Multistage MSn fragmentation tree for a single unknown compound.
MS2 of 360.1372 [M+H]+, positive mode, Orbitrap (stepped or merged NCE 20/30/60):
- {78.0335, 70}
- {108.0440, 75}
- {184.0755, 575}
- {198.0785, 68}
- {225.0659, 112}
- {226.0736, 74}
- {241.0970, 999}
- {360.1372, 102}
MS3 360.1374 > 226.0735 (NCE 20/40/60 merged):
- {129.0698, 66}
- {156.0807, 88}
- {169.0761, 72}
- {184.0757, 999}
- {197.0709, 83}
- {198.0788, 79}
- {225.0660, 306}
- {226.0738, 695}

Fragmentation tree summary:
C18H22N3O3S+ -(C5H12NOS)-> C13H10N2O2+
Best-fit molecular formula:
C18H21N3O3S
Suggested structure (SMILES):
COc1cccnc1C(=O)Nc1cccc(CN=S2(=O)CCCC2)c1
